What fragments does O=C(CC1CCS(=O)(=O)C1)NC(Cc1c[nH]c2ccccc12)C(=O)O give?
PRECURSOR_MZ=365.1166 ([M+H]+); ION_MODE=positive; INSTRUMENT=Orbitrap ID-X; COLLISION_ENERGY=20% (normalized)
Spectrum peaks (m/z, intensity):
# m/z	相対強度	帰属
130.0650	11	C9H8N+
159.0916	10	C10H11N2+
161.0265	8	C6H9O3S+
187.0865	3	C11H11N2O+
188.0704	11	C11H10NO2+
205.0971	5	C11H13N2O2+
319.1107	100	C16H19N2O3S+
347.1056	12	C17H19N2O4S+
365.1161	3	C17H21N2O5S+
